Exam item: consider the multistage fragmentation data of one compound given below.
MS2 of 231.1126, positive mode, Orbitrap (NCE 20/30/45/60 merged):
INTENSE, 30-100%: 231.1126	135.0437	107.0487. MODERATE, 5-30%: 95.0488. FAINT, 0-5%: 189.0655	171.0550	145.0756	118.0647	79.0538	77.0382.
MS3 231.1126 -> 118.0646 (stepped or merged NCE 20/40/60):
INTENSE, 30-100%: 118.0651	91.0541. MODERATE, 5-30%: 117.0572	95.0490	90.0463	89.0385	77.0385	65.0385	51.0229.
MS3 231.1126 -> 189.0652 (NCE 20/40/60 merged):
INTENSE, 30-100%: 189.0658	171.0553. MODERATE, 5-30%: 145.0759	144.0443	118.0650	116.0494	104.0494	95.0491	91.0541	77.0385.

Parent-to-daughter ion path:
C13H15N2O2+ -(C3H6)-> C10H9N2O2+
1. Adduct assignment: [M+H]+
2. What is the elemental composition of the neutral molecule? C13H14N2O2
3. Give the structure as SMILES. Cc1cc(C)n(Cc2ccc(C(=O)O)cc2)n1
